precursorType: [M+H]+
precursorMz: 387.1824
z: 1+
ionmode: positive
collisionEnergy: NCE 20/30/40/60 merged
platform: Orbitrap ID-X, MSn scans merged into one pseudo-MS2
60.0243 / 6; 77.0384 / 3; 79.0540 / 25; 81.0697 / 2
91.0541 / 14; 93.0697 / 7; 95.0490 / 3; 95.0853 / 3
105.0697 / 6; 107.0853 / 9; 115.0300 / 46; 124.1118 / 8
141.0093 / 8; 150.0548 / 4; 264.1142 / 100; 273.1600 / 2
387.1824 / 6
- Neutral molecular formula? C20H23FN4O3
- What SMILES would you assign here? COc1cccc(NC(=O)N2CC3CCCC3(COc3ncc(F)cn3)C2)c1
